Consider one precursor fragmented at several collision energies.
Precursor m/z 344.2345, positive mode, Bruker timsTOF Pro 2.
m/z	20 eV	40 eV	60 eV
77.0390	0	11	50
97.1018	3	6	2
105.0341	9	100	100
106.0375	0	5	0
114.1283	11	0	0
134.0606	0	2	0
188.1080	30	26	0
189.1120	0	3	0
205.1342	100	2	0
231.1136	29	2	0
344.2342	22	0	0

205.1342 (C12H17N2O+) is most intense at low collision energy but is overtaken by 105.0341 (C7H5O+) at high collision energy.
ADDUCT	[M+H]+
FRAGMENTS	231.1136 C13H15N2O2+, 205.1342 C12H17N2O+, 188.1080 C12H14NO+, 114.1283 C7H16N+, 105.0341 C7H5O+, 77.0390 C6H5+
FORMULA	C20H29N3O2
SMILES	CC1(CNC(=O)NC2CCN(C(=O)c3ccccc3)CC2)CCCC1
